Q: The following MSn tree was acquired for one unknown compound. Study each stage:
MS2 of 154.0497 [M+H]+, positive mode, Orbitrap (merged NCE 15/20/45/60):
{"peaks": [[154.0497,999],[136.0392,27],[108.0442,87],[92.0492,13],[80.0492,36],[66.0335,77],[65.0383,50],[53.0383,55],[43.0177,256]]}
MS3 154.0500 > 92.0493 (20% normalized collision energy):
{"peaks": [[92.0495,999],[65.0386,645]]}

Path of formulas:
C7H8NO3+ -(CH2O3)-> C6H6N+
Question: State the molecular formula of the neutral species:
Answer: C7H7NO3
Question: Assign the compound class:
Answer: Pyridines and derivatives
Question: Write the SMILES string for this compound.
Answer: Cc1cc(C(=O)O)cc(=O)[nH]1
